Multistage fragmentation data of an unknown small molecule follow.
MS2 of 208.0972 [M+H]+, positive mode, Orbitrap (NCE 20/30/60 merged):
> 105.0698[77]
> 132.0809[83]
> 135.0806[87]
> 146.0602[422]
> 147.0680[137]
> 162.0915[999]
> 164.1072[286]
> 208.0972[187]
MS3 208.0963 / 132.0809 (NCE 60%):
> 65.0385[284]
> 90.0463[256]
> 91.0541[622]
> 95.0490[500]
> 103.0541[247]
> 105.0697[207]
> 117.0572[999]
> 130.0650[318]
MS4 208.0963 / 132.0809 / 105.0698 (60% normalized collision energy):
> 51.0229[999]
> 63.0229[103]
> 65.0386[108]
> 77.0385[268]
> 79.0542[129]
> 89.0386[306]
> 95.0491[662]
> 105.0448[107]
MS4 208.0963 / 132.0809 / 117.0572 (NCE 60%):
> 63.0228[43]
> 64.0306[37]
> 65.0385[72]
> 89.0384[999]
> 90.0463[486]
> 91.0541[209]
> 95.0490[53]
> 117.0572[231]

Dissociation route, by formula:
C11H14NO3+, minus C2H4O3 gives C9H10N+, minus CHN gives C8H9+
C11H14NO3+, minus C2H4O3 gives C9H10N+, minus CH3 gives C8H7N+
What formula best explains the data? C11H13NO3. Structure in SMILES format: COc1cccc2c1CCNC2C(=O)O.
